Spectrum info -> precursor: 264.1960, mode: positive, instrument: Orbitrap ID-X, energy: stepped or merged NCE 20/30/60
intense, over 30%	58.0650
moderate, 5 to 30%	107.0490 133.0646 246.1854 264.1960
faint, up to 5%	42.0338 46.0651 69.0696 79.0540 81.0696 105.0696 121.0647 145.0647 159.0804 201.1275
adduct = [M+H]+
neutral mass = 263.1885
precursor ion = C16H26NO2+
neutral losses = H2O (water) to 246.1854
formula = C16H25NO2
rdbe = 5
groups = phenol, alcohol, tertiary amine, benzene ring
name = Desvenlafaxine
smiles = CN(C)CC(c1ccc(O)cc1)C1(O)CCCCC1
